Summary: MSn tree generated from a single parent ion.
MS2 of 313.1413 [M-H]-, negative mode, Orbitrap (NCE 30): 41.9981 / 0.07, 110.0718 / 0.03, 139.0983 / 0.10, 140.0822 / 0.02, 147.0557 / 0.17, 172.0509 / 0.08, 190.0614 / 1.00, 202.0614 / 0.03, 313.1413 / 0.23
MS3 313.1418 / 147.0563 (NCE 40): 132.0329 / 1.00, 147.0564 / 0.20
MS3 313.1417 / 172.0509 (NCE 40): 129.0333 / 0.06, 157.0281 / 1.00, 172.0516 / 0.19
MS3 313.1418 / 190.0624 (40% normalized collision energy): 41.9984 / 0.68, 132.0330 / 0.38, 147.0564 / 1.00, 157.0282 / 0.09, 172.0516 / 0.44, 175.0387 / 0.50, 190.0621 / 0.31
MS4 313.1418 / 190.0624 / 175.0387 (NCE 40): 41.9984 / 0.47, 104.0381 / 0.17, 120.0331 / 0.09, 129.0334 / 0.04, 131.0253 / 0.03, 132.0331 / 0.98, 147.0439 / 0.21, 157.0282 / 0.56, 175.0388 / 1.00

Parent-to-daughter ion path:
C15H17N6O2-, minus C7H10N4O gives C8H7N2O-
C15H17N6O2-, minus C6H11N3O gives C9H6N3O-
C15H17N6O2-, minus C6H9N3 gives C9H8N3O2-, minus CH3 gives C8H5N3O2-
Formula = C15H18N6O2
Smiles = CC(C)c1n[nH]c(CNC(=O)c2ccc3[nH]c(=O)n(C)c3c2)n1
